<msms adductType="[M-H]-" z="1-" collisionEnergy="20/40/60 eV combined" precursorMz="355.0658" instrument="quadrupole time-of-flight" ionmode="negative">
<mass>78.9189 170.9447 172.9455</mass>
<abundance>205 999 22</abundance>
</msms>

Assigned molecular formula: C15H21BrN2O3. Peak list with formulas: 170.9447 C6H4BrO-; 78.9189 Br-. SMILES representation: CC1(C(=O)NCC(O)COc2ccccc2Br)CCNC1.
